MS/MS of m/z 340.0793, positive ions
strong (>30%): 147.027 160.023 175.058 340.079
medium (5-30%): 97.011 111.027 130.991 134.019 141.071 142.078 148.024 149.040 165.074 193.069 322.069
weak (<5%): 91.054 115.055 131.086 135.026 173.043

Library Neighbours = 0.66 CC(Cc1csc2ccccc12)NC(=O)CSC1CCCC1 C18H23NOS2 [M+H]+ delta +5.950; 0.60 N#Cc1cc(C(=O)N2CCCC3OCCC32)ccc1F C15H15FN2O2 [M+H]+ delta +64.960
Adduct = [M+H]+
Neutral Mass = 339.0711
Formula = C14H17N3O3S2
Neutral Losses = H2O (water) to 322.069
Name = 1-(1H-imidazole-2-sulfonyl)-4',5'-dihydrospiro[piperidine-4,7'-thieno[2,3-c]pyran]
Smiles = O=S(=O)(c1ncc[nH]1)N1CCC2(CC1)OCCc1ccsc12
Instrument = Bruker timsTOF Pro 2
Collision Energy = 20/40/60 eV combined
Ccs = 171.3
